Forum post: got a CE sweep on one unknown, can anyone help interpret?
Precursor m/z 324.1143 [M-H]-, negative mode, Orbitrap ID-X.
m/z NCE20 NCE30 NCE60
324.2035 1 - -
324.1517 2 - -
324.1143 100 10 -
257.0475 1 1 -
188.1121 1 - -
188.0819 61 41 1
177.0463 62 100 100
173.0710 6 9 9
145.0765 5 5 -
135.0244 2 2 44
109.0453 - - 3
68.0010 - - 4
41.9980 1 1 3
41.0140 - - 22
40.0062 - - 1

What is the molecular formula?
C18H16FN3O2
Translate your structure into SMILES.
c1(C)ccc(C)cc1-c1nnc(NC(=O)Cc2ccc(F)cc2)o1
